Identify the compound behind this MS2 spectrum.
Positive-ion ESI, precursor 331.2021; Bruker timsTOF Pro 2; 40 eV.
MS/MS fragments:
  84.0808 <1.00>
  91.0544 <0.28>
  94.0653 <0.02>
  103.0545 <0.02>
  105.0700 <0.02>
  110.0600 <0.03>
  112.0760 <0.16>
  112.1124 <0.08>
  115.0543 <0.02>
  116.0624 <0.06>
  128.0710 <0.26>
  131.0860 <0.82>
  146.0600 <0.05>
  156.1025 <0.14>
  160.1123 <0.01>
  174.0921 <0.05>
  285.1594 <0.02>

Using [M+H]+, the arithmetic 331.2021 - 1.0073 gives 330.1948 Da for M.
With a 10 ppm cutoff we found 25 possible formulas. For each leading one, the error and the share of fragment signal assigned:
C19H26N2O3 +1.5 ppm, 99%
C13H27N6O2P +4.6 ppm, 98%
C12H23FN8O2 +6.1 ppm, 96%
Top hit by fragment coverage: C19H26N2O3 [+1.5 ppm, RDBE 8]
The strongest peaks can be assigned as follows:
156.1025 C8H14NO2+, loss of C11H13NO
131.0860 C10H11+, loss of C9H16N2O3
128.0710 C6H10NO2+, loss of C13H17NO
112.1124 C7H14N+, loss of C12H13NO3
112.0760 C6H10NO+, loss of C13H17NO2
91.0544 C7H7+, loss of C12H20N2O3; benzyl/tropylium
84.0808 C5H10N+, loss of C14H17NO3; tetrahydropyridinium (piperidine type)
The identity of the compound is CCOC(=O)N1CCCC(C(=O)NC2CCC2c2ccccc2)C1, formula C19H26N2O3.
